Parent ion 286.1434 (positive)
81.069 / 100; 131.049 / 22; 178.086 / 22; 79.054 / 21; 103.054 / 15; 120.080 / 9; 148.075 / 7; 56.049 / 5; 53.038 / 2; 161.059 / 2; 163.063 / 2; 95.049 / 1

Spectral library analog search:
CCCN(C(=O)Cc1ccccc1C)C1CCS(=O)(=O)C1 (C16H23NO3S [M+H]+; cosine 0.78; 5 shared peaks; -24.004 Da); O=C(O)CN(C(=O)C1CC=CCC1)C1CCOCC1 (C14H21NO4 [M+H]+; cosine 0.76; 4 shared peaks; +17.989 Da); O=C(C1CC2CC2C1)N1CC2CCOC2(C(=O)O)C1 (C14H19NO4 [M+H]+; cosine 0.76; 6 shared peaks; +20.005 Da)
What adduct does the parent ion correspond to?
[M+H-H2O]+
Give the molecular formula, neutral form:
C17H21NO4
Name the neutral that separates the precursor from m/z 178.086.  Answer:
C7H8O
List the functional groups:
amide, alcohol, benzene ring
In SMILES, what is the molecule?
CC(O)(CNC(=O)C1CC=CCC1)c1ccc2c(c1)OCO2
Instrument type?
Orbitrap ID-X
CE:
NCE 60%
